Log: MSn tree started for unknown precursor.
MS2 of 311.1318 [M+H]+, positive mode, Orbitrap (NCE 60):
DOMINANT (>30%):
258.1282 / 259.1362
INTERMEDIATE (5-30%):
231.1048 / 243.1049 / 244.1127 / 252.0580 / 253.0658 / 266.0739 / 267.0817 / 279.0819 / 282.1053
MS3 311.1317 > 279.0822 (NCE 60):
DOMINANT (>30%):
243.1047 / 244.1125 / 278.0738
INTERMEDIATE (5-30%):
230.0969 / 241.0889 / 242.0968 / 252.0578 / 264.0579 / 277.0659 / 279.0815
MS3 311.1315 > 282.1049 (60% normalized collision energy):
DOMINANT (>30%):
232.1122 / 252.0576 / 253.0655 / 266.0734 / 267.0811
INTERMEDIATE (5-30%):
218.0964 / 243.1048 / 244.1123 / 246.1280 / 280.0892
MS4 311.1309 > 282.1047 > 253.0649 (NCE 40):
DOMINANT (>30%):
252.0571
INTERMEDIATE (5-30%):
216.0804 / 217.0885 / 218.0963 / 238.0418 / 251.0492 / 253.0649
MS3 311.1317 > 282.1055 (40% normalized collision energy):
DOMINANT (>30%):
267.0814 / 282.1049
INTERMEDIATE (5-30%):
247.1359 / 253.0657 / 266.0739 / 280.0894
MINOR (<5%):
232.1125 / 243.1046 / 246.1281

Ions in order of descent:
C19H20ClN2+ -(CH6N)-> C18H14ClN+
C19H20ClN2+ -(CH3N)-> C18H17ClN+ -(C2H5)-> C16H12ClN+
Elemental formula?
C19H19ClN2
Putative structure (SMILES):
Clc1ccc2c(c1)CCc1cccnc1C2=C1CCNCC1
Annotated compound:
Desloratadine
